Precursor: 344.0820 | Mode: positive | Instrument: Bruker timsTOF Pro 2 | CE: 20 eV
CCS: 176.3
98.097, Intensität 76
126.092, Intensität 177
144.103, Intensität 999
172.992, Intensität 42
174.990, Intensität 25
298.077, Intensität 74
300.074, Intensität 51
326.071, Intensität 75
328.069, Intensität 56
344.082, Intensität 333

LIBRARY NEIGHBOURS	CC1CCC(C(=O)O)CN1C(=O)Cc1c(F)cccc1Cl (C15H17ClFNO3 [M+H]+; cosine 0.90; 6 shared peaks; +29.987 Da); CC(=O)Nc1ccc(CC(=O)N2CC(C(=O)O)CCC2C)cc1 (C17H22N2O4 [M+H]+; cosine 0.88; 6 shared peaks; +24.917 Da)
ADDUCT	[M+H]+
CANDIDATE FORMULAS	C11H16ClF2N3O5 (+0.2 ppm), C16H19Cl2NO3 (+1.5 ppm), C14H15ClF5NO (-4.4 ppm), C11H16ClF6NO2 (-7.7 ppm), C12H15Cl2N7O (+9.4 ppm); 93 CHNOPSFCl formulas within 10 ppm
FORMULA	C16H19Cl2NO3
GROUPS	carboxylic acid; amide; benzene ring; piperidine; aryl chloride
SMILES	CC1CCC(C(=O)O)CN1C(=O)CCc1ccc(Cl)c(Cl)c1
